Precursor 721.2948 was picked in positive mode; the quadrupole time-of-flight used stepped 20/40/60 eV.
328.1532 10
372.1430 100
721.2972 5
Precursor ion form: [2M+Na]+. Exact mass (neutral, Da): 349.1525. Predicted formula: C18H23NO6. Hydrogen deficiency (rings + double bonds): 8.
